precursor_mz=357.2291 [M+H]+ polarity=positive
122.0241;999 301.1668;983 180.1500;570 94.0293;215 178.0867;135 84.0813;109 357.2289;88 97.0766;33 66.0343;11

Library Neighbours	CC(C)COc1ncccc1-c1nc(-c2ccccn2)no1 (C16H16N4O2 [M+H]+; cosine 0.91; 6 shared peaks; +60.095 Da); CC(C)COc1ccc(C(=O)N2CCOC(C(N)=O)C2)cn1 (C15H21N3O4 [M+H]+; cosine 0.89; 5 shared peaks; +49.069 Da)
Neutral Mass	356.2212
Formula	C20H28N4O2
Fragments	301.1668 C16H21N4O2+; 180.1500 C10H18N3+; 178.0867 C10H12NO2+; 122.0241 C6H4NO2+; 94.0293 C5H4NO+
Neutral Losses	C4H8 (butene) to 301.1668
Groups	amide, pyridine, piperidine, pyrazole
Smiles	CCn1cc(C2CCN(C(=O)c3cccnc3OCC(C)C)CC2)cn1
Name	3-[4-(1-ethyl-1H-pyrazol-4-yl)piperidine-1-carbonyl]-2-(2-methylpropoxy)pyridine
Instrument	Bruker timsTOF Pro 2
Collision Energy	20/40/60 eV combined
Ccs	194.0
